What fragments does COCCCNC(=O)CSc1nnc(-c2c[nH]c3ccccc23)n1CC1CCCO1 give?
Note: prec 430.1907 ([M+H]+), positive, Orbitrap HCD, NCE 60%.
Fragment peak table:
43.018(31) <C2H3O+>, 55.054(3) <C4H7+>, 57.070(9) <C4H9+>, 67.054(21) <C5H7+>, 85.064(20) <C5H9O+>, 115.054(3), 142.052(7), 142.065(11), 143.060(15), 144.044(100), 198.066(7), 229.054(24) <C11H9N4S+>
